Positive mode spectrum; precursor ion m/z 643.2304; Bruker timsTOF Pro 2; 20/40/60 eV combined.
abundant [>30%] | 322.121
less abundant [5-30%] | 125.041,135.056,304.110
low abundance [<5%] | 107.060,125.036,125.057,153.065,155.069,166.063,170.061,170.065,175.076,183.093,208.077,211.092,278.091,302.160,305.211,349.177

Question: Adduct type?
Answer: [2M+H]+
Question: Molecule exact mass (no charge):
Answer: 321.1125
Question: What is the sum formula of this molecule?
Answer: C15H16FN3O4
Question: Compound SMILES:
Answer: O=C(COc1ccccc1F)NC1COCC1Oc1cn[nH]c1
